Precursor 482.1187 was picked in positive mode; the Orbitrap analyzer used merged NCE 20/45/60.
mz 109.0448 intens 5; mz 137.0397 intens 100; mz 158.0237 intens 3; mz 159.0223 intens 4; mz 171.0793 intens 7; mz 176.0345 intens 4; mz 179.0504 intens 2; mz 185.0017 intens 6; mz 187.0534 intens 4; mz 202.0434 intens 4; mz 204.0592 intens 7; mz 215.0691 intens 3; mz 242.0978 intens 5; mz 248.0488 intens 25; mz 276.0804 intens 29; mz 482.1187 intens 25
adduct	[M+H]+
neutral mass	481.1108
candidate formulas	C16H28Cl2F3N5S2 (-0.2 ppm), C24H20FN3O5S (+1.4 ppm), C16H21F6N3O5S (+1.7 ppm), C14H21F2N9O4S2 (-2.4 ppm), C22H17F2N7O2S (-3.8 ppm); 189 CHNOPSFCl formulas within 5 ppm
formula	C24H20FN3O5S
diagnostic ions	109.0448 = fluorobenzyl
rdbe	16
groups	ester; lactam; ketone; benzene ring; pyridine; thiazole; aryl fluoride
smiles	CCOC(=O)c1sc(N2C(=O)C(=O)C(=C(O)c3ccc(C)c(F)c3)C2c2cccnc2)nc1C
